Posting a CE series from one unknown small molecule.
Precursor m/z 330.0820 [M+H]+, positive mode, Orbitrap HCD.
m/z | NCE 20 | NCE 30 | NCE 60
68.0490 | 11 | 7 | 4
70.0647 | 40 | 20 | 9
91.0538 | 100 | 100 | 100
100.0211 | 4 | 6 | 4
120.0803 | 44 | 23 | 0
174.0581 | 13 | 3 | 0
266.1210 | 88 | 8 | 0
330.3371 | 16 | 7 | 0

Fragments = 174.0581 C7H12NO2S+; 91.0538 C7H7+; 70.0647 C4H8N+; 68.0490 C4H6N+
Formula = C14H19NO4S2
Smiles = C(c1ccccc1)S(=O)(=O)N1CCC(SCC(=O)OC)C1
